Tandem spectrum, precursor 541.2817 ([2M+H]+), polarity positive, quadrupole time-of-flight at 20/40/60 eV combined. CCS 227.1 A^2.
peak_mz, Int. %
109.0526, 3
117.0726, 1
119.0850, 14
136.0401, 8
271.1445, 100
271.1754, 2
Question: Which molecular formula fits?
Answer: C16H18N2O2
Question: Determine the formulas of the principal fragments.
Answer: 271.1445 C16H19N2O2+; 136.0401 C7H6NO2+; 119.0850 C9H11+
Question: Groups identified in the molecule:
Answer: amide, benzene ring, pyridine
Question: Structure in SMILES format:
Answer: Cc1ccccc1CCNC(=O)c1ccn(C)c(=O)c1
